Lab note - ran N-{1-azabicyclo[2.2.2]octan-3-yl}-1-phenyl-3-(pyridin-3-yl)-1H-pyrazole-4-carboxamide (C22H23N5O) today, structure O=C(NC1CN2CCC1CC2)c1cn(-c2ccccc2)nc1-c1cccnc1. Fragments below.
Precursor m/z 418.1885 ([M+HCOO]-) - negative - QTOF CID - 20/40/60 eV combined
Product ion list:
116.049:5 143.061:3[C9H7N2-] 220.089:69[C14H10N3-] 372.184:100[C22H22N5O-]
CCS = 207.7
